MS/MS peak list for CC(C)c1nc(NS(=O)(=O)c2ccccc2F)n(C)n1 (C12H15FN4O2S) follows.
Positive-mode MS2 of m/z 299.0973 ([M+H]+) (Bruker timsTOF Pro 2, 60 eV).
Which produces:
{"mzs": [219.104, 139.098, 125.083, 112.087, 98.083, 98.071, 97.076, 95.029, 83.060, 72.056, 70.066],
 "intensities": [70, 1000, 788, 112, 34, 23, 42, 30, 341, 28, 261]}
